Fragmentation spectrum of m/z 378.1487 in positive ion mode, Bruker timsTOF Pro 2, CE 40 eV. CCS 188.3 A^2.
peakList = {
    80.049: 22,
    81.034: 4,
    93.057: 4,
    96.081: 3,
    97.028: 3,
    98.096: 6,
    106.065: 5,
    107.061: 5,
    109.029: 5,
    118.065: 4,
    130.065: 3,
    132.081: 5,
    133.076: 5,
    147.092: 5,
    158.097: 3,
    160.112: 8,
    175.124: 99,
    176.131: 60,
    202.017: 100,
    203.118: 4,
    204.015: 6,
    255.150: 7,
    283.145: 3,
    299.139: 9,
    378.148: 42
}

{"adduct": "[M+H]+", "formula": "C18H23N3O4S", "smiles": "CNS(=O)(=O)c1cc(C(=O)N2CCCCCC2c2ccncc2)c(C)o1"}
